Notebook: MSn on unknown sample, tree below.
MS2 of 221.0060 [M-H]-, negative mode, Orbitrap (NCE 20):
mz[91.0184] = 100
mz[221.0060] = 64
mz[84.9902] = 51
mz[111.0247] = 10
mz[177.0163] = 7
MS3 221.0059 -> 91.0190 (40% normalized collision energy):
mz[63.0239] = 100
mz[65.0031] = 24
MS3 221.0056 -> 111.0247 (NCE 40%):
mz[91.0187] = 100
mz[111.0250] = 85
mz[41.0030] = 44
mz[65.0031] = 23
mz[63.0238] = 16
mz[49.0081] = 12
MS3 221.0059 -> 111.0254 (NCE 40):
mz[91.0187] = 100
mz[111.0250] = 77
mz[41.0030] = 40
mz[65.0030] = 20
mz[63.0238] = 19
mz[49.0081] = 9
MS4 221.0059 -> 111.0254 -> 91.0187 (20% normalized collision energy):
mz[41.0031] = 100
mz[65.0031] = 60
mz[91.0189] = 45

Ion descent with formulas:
C8H4F3O4- -(C2HF3O3)-> C6H3O-
Formula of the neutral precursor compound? C8H5F3O4. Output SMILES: O=C(O)c1cc(O)cc(OC(F)(F)F)c1. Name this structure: 3-hydroxy-5-(trifluoromethoxy)benzoic acid.
